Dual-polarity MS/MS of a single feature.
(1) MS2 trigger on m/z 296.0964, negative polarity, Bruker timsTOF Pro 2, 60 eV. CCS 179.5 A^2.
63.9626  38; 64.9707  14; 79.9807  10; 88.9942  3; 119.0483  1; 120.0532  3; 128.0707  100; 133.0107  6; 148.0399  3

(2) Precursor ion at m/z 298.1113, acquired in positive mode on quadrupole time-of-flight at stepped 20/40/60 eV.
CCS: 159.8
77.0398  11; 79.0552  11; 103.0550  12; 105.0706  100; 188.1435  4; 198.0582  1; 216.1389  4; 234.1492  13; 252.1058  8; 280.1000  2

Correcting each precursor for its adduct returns 297.1037 from 296.0964 as [M-H]-, 297.1040 from 298.1113 as [M+H]+.
1. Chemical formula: C14H19NO4S
2. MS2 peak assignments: from the [M-H]- precursor, 128.0707 C6H10NO2-; 79.9807 H2NO2S-; 64.9707 HO2S-; 63.9626 O2S-
3. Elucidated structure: O=C(O)C1CCN(S(=O)(=O)CCc2ccccc2)CC1
